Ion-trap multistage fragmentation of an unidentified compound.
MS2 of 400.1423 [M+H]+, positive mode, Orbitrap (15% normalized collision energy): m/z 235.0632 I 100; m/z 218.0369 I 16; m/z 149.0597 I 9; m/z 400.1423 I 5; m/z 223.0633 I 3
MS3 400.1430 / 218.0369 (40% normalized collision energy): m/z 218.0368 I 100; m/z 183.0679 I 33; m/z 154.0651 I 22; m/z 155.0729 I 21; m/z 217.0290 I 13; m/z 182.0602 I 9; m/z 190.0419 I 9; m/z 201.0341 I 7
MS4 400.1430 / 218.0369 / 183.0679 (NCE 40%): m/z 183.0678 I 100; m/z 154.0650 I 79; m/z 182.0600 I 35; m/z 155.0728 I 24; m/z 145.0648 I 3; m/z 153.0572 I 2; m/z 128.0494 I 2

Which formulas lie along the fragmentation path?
C21H23ClN3O3+, minus C9H14N2O2 gives C12H9ClNO+, minus Cl gives C12H9NO+
What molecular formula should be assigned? C21H22ClN3O3. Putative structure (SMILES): CCOc1ccc(C(=O)N2CCC3(CC2)NC(=O)c2cccc(Cl)c2N3)cc1. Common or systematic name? 8'-CHLORO-1-(4-ETHOXYBENZOYL)-3',4'-DIHYDRO-1'H-SPIRO[PIPERIDINE-4,2'-QUINAZOLIN]-4'-ONE.
